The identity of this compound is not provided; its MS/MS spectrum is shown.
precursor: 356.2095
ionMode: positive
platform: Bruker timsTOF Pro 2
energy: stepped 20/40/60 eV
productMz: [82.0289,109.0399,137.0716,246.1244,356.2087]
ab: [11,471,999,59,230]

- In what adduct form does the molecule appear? [M+H]+
- State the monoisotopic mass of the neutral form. 355.2008
- Precursor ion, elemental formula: C19H26N5O2+
- Determine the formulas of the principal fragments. 246.1244 C13H16N3O2+; 137.0716 C7H9N2O+; 109.0399 C5H5N2O+
- Identify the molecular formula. C19H25N5O2
- Predicted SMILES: C1CC2CN(C(=O)c3cnn(CC)c3C)CC2(c2nnc(C3CC3)o2)C1
